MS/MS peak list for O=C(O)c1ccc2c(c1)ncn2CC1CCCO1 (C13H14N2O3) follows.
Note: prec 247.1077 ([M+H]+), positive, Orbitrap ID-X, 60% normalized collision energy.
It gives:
data = {41.0384: (93, "C3H5+"), 43.0177: (999, "C2H3O+"), 55.0540: (112, "C4H7+"), 57.0332: (28, "C3H5O+"), 57.0696: (89, "C4H9+"), 65.0382: (39, "C5H5+"), 67.0539: (276, "C5H7+"), 85.0645: (34, "C5H9O+"), 92.0491: 22, 119.0601: (66, "C7H7N2+"), 159.0063: 70, 163.0501: (109, "C8H7N2O2+")}
